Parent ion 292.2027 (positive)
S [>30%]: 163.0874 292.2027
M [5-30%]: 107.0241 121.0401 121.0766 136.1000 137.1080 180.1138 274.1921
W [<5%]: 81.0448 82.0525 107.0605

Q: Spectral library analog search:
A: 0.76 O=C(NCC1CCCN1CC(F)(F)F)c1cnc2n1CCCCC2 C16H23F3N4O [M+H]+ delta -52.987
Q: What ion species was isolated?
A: [M+H]+
Q: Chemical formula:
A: C16H25N3O2
Q: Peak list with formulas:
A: 274.1921 C16H24N3O+; 180.1138 C9H14N3O+; 163.0874 C9H11N2O+; 137.1080 C8H13N2+; 136.1000 C8H12N2+; 121.0766 C7H9N2+; 121.0401 C6H5N2O+; 107.0241 C5H3N2O+
Q: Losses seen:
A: H2O (water) to 274.1921
Q: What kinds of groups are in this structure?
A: amide; alcohol; imidazole
Q: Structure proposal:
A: CC(C)(O)C(NC(=O)c1cnc2n1CCCCC2)C1CC1
Q: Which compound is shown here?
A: N-(1-cyclopropyl-2-hydroxy-2-methylpropyl)-5H,6H,7H,8H,9H-imidazo[1,2-a]azepine-3-carboxamide
Q: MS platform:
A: Bruker timsTOF Pro 2
Q: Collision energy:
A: stepped 20/40/60 eV
Q: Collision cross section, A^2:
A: 174.1
